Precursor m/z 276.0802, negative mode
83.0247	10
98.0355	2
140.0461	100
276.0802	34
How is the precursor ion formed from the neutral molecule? [M-H]-. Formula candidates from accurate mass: C6H18ClFN5O2P (+1.5 ppm), C11H17FNO4P (-1.6 ppm), C15H16ClNO2 (+1.9 ppm), C13H15N3O2S (-3.7 ppm); 15 CHNOPSFCl formulas within 5 ppm. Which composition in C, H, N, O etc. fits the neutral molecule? C13H15N3O2S. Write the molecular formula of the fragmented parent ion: C13H14N3O2S-. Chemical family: Benzenoids / Benzene and substituted derivatives. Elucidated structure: CC(=O)NC1=NN(C(C)=O)C(C)(c2ccccc2)S1. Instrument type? Orbitrap ID-X. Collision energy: 15% (normalized).
